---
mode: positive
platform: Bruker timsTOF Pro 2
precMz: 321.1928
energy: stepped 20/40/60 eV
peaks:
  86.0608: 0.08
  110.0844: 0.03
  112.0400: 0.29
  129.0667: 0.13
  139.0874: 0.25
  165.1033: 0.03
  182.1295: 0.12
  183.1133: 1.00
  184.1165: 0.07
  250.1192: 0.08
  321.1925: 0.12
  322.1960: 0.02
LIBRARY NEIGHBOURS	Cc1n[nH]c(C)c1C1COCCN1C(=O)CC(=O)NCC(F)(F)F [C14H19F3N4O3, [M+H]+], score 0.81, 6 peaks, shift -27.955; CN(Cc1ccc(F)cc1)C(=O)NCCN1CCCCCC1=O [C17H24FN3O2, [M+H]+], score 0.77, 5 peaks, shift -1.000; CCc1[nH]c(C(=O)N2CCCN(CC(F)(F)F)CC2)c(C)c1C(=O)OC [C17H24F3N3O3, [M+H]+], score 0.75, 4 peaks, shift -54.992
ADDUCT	[M+H]+
FORMULA	C16H24N4O3
SMILES	Cc1n[nH]c(C)c1C1COCCN1C(=O)CC(=O)NCC1CC1
NAME	N-(cyclopropylmethyl)-3-[3-(3,5-dimethyl-1H-pyrazol-4-yl)morpholin-4-yl]-3-oxopropanamide
